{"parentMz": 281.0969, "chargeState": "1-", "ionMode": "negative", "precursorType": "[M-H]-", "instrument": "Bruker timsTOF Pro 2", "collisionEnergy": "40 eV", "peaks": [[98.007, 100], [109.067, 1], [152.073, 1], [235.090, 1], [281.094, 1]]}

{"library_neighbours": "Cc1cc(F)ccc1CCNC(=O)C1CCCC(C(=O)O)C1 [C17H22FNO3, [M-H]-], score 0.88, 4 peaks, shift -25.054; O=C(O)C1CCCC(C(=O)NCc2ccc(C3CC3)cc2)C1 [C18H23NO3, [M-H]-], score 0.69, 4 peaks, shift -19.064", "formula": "C13H18N2O3S", "fragments": "98.007 C4H4NS-", "smiles": "Cc1csc(CNC(=O)C2CCCC(C(=O)O)C2)n1"}
